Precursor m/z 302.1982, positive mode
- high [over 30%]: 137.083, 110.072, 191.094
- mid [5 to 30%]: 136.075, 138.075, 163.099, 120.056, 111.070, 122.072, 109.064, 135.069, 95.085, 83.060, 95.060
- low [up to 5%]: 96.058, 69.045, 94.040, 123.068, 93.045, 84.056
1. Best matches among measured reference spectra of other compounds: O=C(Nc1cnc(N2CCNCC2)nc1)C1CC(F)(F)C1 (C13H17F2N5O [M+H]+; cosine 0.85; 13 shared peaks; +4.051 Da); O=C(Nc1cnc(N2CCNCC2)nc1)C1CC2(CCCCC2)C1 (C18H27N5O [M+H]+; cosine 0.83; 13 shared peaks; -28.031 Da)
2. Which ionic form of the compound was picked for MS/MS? [M+H]+
3. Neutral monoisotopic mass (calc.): 301.1903
4. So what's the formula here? C16H23N5O
5. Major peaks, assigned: 191.094 C9H11N4O+, 137.083 C6H9N4+, 136.075 C8H10NO+
6. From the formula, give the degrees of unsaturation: 8
7. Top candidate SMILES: O=C(Nc1cnc(N2CCNCC2)nc1)C1CC2CCCC21
8. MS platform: Bruker timsTOF Pro 2
9. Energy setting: 60 eV
10. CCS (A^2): 181.9
